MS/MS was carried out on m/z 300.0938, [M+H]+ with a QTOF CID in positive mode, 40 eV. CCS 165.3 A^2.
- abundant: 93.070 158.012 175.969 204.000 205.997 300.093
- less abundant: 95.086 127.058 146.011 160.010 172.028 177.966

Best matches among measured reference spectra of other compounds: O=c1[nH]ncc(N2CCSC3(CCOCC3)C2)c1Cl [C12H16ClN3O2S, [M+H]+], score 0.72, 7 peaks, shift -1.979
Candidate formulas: C10H13N5O6 (-0.2 ppm), C13H18ClN3OS (+2.0 ppm), C9H18ClN3O6 (-6.3 ppm), C14H19ClNO2P (+7.8 ppm), C16H14FN3S (-9.1 ppm); 40 CHNOPSFCl formulas within 10 ppm
State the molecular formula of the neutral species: C13H18ClN3OS
Which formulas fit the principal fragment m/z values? 204.000 C6H7ClN3OS+, 158.012 C5H5ClN3O+, 146.011 C4H5ClN3O+, 95.086 C7H11+, 93.070 C7H9+
Deduced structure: O=c1[nH]ncc(N2CCSC3(CCCCC3)C2)c1Cl
